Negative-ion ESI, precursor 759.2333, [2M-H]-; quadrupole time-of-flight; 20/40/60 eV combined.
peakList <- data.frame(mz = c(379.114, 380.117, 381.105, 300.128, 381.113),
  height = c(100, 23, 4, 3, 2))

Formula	C18H21FN2O4S
Rdbe	9
